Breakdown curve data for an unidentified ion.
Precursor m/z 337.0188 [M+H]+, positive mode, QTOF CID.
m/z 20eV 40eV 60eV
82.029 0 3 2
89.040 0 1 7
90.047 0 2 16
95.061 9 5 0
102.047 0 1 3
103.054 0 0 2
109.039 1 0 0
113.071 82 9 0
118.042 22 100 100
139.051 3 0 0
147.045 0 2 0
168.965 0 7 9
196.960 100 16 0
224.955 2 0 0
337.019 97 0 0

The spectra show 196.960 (C8H6BrO+) as the strongest signal at low energy, with 118.042 (C8H6O+) taking its place at high energy.
Formula	C14H13BrN2O3
Smiles	Brc1ccc2c(c1)CC(C(=O)N1CC(O)(CC#N)C1)O2
